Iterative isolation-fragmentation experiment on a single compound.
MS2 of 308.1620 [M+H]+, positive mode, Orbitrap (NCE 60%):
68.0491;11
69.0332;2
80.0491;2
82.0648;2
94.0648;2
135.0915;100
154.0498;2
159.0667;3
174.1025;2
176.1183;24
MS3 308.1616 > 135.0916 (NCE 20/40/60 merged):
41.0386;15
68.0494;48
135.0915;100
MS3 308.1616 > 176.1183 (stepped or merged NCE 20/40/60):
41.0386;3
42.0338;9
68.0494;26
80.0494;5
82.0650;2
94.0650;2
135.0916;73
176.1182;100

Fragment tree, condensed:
C16H18N7+ -(C6H4N4)-> C10H14N3+
1. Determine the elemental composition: C16H17N7
2. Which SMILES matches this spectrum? n1ccnc(N2CC(N(C)c3ccnc(C4CC4)n3)C2)c1C#N
